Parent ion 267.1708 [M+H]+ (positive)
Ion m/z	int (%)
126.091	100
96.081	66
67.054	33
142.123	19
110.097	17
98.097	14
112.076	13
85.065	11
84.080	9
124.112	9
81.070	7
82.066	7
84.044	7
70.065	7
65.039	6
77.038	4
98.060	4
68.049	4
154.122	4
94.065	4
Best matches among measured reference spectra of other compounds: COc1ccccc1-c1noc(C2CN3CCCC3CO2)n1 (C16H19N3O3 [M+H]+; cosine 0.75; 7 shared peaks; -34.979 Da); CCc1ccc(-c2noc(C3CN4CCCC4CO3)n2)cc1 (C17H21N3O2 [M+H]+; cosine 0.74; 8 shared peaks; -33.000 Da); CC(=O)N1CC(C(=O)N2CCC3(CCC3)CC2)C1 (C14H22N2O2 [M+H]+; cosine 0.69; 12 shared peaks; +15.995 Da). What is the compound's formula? C14H22N2O3. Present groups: amide. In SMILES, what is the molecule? CC(=O)N1CC(C(=O)N2CCCOC3CCCC32)C1. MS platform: Bruker timsTOF Pro 2. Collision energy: 60 eV. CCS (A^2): 168.3.
